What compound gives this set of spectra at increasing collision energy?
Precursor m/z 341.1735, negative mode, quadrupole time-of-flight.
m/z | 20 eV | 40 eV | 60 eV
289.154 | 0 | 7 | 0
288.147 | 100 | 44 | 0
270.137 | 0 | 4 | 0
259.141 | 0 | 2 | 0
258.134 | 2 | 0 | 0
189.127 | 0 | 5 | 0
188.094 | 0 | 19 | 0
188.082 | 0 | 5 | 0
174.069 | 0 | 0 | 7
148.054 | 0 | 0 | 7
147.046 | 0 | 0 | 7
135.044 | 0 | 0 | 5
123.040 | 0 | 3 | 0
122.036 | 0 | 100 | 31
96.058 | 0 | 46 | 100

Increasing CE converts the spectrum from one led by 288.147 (C14H18N5O2-) to one led by 96.058 (C4H6N3-).
adduct	[M-H]-
fragments	288.147 C14H18N5O2-; 122.036 C5H4N3O-; 96.058 C4H6N3-
formula	C17H22N6O2
smiles	Cc1cc(NC(=O)C2CCCOC2c2ccnn2C)nn1CCC#N
